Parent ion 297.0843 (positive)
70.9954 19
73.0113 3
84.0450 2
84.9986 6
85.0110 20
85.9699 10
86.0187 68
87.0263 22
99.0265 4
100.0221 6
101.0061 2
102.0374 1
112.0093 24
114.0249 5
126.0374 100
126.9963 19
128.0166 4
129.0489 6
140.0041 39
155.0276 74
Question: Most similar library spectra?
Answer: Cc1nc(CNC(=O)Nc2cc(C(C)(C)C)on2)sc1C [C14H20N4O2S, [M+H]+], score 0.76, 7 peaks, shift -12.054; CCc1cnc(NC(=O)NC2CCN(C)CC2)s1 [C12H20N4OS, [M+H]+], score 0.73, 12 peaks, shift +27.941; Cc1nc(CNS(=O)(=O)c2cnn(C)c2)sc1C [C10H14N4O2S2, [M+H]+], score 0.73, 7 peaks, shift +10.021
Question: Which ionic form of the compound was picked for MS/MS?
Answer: [M+H]+
Question: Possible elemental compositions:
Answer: C13H22Cl2OS (+0.6 ppm), C12H16N4OS2 (+1.6 ppm), C7H16F3N2O5P (+7.2 ppm), C10H7F3N8 (+8.3 ppm); 52 CHNOPSFCl formulas within 10 ppm
Question: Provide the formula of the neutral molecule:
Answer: C12H16N4OS2
Question: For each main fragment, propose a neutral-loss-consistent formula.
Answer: 155.0276 C6H7N2OS+, 140.0041 C5H4N2OS+, 126.0374 C6H8NS+
Question: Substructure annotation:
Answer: urea, thiazole
Question: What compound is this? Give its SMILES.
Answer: CCc1cnc(NC(=O)NCc2nc(C)c(C)s2)s1
Question: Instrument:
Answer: Bruker timsTOF Pro 2
Question: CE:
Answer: 60 eV
Question: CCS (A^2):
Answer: 169.6
